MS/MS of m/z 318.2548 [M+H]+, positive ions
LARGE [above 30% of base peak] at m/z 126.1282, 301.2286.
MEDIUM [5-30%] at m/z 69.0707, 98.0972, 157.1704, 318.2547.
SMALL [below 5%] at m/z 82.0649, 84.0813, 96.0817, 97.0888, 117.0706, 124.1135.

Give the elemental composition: C19H31N3O. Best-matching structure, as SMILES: CCN1CCC(N(C)C(=O)CCC(N)c2ccccc2)C(C)C1. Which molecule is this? 4-amino-N-(1-ethyl-3-methylpiperidin-4-yl)-N-methyl-4-phenylbutanamide. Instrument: Bruker timsTOF Pro 2. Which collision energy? stepped 20/40/60 eV. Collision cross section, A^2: 177.2.
